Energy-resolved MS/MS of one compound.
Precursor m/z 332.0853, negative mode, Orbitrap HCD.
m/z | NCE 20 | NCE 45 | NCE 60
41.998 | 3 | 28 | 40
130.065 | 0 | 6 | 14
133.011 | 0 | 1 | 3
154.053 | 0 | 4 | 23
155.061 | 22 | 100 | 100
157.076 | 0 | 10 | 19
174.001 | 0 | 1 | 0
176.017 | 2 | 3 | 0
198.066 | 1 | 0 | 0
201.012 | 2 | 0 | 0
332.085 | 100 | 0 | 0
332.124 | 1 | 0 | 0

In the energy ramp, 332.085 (C19H14N3OS-) starts as the base peak and 155.061 (C10H7N2-) ends as it.
1. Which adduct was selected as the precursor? [M-H]-
2. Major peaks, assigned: 157.076 C10H9N2-, 155.061 C10H7N2-, 154.053 C10H6N2-, 130.065 C9H8N-, 41.998 CNO-
3. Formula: C19H15N3OS
4. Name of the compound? N'-[(2-methyl-1H-indol-3-yl)methylene]-1-benzothiophene-3-carbohydrazide
5. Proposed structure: Cc1[nH]c2ccccc2c1C=NNC(=O)c1csc2ccccc12
